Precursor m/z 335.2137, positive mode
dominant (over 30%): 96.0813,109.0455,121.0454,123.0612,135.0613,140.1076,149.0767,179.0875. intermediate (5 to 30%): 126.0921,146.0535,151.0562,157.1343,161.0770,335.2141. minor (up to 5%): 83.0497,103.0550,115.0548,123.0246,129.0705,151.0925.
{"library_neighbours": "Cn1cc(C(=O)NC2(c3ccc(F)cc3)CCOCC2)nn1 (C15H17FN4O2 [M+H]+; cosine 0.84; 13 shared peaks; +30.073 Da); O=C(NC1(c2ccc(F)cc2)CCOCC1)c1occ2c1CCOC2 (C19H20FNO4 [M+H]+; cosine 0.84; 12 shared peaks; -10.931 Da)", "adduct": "[M+H]+", "candidate_formulas": "C19H27FN2O2 (+2.3 ppm), C22H26N2O (+5.7 ppm), C16H31FN2O2S (-7.8 ppm), C14H25F3N6 (-8.5 ppm); 22 CHNOPSFCl formulas within 10 ppm", "formula": "C19H27FN2O2", "fragments": "149.0767 C10H10F+; 140.1076 C8H14NO+; 109.0455 C7H6F+", "diagnostic_ions": "109.0455 = fluorobenzyl", "smiles": "CN1CCC(CC(=O)NC2(c3ccc(F)cc3)CCOCC2)CC1", "name": "N-[4-(4-fluorophenyl)oxan-4-yl]-2-(1-methylpiperidin-4-yl)acetamide", "instrument": "Bruker timsTOF Pro 2", "collision_energy": "40 eV", "ccs": "176.3"}
